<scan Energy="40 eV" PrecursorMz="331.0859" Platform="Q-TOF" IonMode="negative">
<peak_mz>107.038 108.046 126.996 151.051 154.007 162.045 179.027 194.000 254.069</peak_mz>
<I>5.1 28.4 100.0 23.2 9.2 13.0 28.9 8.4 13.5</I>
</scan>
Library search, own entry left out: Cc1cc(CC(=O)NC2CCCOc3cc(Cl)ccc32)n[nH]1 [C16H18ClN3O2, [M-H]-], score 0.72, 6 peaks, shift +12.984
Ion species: [M-H]-
Candidate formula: C17H17ClN2O3
Known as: N-(8-chloro-2,3,4,5-tetrahydro-1-benzoxepin-5-yl)-1-methyl-6-oxo-1,6-dihydropyridine-3-carboxamide
Elucidated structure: Cn1cc(C(=O)NC2CCCOc3cc(Cl)ccc32)ccc1=O
